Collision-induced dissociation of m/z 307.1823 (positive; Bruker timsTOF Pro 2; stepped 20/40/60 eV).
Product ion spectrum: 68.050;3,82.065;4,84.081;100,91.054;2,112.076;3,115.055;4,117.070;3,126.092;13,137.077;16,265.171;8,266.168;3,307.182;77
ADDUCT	[M+H]+
CANDIDATE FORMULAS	C17H23FN2O2 (+2.2 ppm), C7H21F3N8O2 (+3.5 ppm), C9H22N8O4 (-4.5 ppm); 17 CHNOPSFCl formulas within 10 ppm
FORMULA	C17H23FN2O2
SMILES	CC(=O)N1CCC(C)(C(=O)NCCc2ccc(F)cc2C)C1
